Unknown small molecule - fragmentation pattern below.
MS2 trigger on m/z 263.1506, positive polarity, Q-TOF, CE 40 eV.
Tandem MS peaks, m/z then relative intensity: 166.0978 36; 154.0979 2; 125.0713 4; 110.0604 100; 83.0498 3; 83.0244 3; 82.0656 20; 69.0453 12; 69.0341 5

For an [M+H]+ ion, the uncharged species has mass 263.1506 - 1.0073 = 262.1433 Da.
Accurate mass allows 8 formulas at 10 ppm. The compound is C13H18N4O2 (+1.3 ppm, 7 rings plus double bonds).
Main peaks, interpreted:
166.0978 C8H12N3O+, loss of C5H7NO
125.0713 C6H9N2O+, loss of C7H10N2O
110.0604 C6H8NO+, loss of C7H11N3O
83.0244 C3H3N2O+, loss of C10H16N2O
82.0656 C5H8N+, loss of C8H11N3O2
69.0453 C3H5N2+, loss of C10H14N2O2
Assigned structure Cc1noc(C2CCN(Cc3nc(C)c(C)o3)C2)n1; molecular formula C13H18N4O2.
